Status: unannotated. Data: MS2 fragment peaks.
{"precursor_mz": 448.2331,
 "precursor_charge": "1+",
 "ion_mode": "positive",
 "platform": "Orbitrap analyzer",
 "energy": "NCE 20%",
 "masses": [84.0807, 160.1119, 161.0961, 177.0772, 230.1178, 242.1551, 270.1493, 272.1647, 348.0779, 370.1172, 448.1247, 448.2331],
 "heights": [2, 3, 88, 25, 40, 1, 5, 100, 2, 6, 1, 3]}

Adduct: [M+H]+
Neutral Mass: 447.2270
Precursor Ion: C25H30N5O3+
Fragments: 272.1647 C17H22NO2+; 230.1178 C14H16NO2+; 161.0961 C11H13O+
Formula: C25H29N5O3
Rdbe: 14
Groups: amide; benzene ring; piperidine; pyrazole; pyrimidine
Name: 5-(1-methyl-1H-pyrazol-4-yl)-2-{[1-(4-phenyloxane-4-carbonyl)piperidin-4-yl]oxy}pyrimidine
Smiles: Cn1cc(-c2cnc(OC3CCN(C(=O)C4(c5ccccc5)CCOCC4)CC3)nc2)cn1
